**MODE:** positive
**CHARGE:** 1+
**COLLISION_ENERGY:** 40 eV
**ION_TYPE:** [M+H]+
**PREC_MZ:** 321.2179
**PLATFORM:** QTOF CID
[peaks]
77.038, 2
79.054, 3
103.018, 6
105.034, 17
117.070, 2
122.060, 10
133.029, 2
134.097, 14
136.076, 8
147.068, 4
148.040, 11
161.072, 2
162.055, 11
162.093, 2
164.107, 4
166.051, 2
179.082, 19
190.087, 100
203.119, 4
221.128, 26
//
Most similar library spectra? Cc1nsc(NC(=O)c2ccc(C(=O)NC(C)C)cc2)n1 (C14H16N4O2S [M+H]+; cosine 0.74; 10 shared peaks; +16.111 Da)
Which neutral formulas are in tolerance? C18H28N2O3 (+2.0 ppm), C17H33ClO3 (-3.7 ppm), C18H31ClF2 (+7.5 ppm), C13H26F2N6O (-9.3 ppm), C16H27F3N2O (+9.6 ppm); 15 CHNOPSFCl formulas within 10 ppm
Predicted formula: C18H28N2O3
Which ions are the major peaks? 221.128 C12H17N2O2+, 190.087 C11H12NO2+, 179.082 C9H11N2O2+, 162.055 C9H8NO2+, 148.040 C8H6NO2+, 134.097 C9H12N+, 122.060 C7H8NO+, 105.034 C7H5O+
Neutral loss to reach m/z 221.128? C6H12O
Compound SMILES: CC(C)NC(=O)c1ccc(C(=O)N(C)C(CO)C(C)(C)C)cc1
